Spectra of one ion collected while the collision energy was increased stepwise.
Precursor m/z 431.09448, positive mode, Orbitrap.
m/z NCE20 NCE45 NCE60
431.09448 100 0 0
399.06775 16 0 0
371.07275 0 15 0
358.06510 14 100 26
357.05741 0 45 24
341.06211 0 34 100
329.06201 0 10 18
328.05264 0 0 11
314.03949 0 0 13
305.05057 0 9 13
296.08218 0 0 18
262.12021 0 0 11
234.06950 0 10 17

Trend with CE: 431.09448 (C20H20ClN4O3S+) dominant early, 341.06211 (C17H14ClN4S+) dominant late.
Which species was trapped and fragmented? [M+H]+. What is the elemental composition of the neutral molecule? C20H19ClN4O3S. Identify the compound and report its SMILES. COC(=O)CC1N=C(c2ccc(Cl)cc2)c2c(sc(CO)c2C)-n2c(C)nnc21.
